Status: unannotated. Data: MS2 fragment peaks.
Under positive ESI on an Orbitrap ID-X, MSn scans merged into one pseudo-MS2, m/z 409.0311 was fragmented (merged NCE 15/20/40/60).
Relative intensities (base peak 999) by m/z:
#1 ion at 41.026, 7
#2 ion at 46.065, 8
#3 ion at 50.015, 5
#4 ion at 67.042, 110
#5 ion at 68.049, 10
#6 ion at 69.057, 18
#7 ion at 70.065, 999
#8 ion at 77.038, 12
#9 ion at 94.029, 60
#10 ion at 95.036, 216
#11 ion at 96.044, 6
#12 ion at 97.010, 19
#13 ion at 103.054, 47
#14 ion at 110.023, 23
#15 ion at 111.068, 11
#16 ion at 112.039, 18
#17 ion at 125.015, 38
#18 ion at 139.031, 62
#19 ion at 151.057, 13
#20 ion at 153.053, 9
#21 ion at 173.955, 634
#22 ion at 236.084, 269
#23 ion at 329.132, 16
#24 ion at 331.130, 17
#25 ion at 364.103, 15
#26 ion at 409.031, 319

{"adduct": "[M+H]+", "formula": "C18H18BrClN2O2", "smiles": "c1cc(OC2CCN(C(=O)CCc3cccc(Cl)c3)C2)c(Br)cn1"}
